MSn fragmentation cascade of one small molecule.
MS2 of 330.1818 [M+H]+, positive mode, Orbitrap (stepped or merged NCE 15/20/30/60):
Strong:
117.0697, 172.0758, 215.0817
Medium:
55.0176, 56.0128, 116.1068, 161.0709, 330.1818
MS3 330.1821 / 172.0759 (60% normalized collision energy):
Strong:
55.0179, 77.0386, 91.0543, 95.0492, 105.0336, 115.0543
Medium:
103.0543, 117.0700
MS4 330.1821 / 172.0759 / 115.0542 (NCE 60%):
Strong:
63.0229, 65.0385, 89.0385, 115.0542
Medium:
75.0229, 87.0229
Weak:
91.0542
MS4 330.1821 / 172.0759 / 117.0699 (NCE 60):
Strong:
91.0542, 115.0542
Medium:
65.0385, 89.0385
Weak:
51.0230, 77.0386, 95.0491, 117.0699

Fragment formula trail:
C18H24N3O3+, minus C7H14N2O2 gives C11H10NO+, minus C2H3NO gives C9H7+
C18H24N3O3+, minus C7H14N2O2 gives C11H10NO+, minus C2HNO gives C9H9+
FORMULA	C18H23N3O3
SMILES	CC1CN(C(=O)NC(C)c2ncc(-c3ccccc3)o2)CC(C)O1
